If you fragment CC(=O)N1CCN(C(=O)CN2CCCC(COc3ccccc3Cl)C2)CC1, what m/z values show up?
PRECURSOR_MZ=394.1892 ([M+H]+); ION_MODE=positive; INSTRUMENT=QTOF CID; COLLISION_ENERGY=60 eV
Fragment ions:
238.0994 [415][C13H17ClNO+] 145.0647 [37][C10H9O+] 141.0104 [146][C7H6ClO+] 139.0315 [38][C8H8Cl+] 132.0576 [81] 131.0501 [30][C9H7O+] 125.0158 [49][C7H6Cl+] 113.0163 [81][C6H6Cl+] 112.1119 [62][C7H14N+] 110.0969 [901][C7H12N+] 108.0810 [57][C7H10N+] 103.0551 [26][C8H7+] 96.0811 [510][C6H10N+] 95.0732 [88][C6H9N+] 94.0653 [77][C6H8N+] 82.0656 [1000][C5H8N+] 80.0496 [29][C5H6N+] 77.0393 [38][C6H5+] 70.0658 [26][C4H8N+] 68.0500 [34][C4H6N+]
Collision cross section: 195.0
